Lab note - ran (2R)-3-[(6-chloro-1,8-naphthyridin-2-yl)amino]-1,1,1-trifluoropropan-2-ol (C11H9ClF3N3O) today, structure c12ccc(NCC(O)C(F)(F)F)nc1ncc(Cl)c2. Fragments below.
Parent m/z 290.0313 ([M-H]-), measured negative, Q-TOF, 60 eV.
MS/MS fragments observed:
BEGIN PEAKS
#1 68.997 [204]
#2 129.045 [1000]
#3 156.058 [215]
#4 157.039 [38]
#5 158.035 [50]
#6 163.006 [23]
#7 178.016 [25]
#8 192.032 [25]
END PEAKS
